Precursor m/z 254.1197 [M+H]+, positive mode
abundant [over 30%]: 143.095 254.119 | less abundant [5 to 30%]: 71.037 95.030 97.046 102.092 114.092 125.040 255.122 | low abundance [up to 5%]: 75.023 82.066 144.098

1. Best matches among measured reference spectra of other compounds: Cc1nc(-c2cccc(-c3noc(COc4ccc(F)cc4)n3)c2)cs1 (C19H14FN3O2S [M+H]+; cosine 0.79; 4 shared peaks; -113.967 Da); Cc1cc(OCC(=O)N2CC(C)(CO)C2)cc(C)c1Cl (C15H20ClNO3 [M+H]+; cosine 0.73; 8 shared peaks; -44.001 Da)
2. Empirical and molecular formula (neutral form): C13H16FNO3
3. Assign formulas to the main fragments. 143.095 C7H13NO2+, 125.040 C7H6FO+, 95.030 C6H4F+
4. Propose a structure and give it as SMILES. CC1(CO)CN(C(=O)COc2ccc(F)cc2)C1
5. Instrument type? Bruker timsTOF Pro 2
6. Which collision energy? 20/40/60 eV combined
7. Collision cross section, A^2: 160.3
